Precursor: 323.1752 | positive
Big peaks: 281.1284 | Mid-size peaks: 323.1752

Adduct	[M+H]+
Candidate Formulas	C20H22N2O2 (-0.6 ppm), C15H25F3N2S (-3.5 ppm), C14H28Cl2N4 (-3.7 ppm); 14 CHNOPSFCl formulas within 5 ppm
Formula	C20H22N2O2
Neutral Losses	C3H6 (propene) to 281.1284
Smiles	CC(C)c1ccc(-c2nc(=O)n(C(C)C)c3ccc(O)cc23)cc1
Instrument	Orbitrap ID-X
Collision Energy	NCE 30
